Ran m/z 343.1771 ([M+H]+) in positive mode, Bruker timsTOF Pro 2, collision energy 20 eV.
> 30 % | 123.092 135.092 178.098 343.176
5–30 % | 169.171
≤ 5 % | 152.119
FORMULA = C18H22N4O3
SMILES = CN(C)c1ncccc1CNC(=O)NCC1COc2ccccc2O1
NAME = 1-[(2,3-dihydro-1,4-benzodioxin-2-yl)methyl]-3-{[2-(dimethylamino)pyridin-3-yl]methyl}urea
